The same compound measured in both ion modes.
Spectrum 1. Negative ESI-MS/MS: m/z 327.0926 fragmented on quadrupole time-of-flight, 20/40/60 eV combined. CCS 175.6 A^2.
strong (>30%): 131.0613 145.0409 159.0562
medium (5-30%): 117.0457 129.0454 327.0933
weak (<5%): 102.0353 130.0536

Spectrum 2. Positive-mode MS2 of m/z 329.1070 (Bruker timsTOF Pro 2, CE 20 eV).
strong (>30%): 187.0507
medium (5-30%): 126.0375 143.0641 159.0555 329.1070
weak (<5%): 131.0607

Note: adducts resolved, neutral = 328.0999 from 327.0926 as [M-H]-, 328.0997 from 329.1070 as [M+H]+.
formula	C16H16N4O2S
fragments	from the [M-H]- precursor, 159.0562 C9H7N2O-; 145.0409 C8H5N2O-; 131.0613 C8H7N2-; 130.0536 C8H6N2-; 117.0457 C7H5N2-
smiles	CCc1cnc(CNC(=O)Cn2c(=O)cnc3ccccc32)s1
